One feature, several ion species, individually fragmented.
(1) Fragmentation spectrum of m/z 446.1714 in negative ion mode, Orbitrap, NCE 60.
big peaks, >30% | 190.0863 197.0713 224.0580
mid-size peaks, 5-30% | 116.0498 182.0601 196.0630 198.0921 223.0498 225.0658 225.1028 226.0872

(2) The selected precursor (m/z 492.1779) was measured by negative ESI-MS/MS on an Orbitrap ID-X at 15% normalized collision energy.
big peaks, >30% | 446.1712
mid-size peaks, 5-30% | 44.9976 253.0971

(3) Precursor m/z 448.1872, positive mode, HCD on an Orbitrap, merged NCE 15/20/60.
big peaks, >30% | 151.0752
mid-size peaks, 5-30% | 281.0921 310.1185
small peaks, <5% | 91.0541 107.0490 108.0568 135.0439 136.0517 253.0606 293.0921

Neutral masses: 447.1787 from 446.1714 as [M-H]-, 447.1797 from 492.1779 as [M+HCOO]-, 447.1799 from 448.1872 as [M+H]+.
What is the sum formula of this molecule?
C25H25N3O5
List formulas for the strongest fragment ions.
from the [M+H]+ precursor, 310.1185 C17H16N3O3+, 281.0921 C16H13N2O3+, 151.0752 C9H11O2+, 107.0490 C7H7O+
SMILES:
CCN1C(=O)c2cc(NC(=O)NCc3ccc(OC)c(OC)c3)ccc2Oc2ccccc21
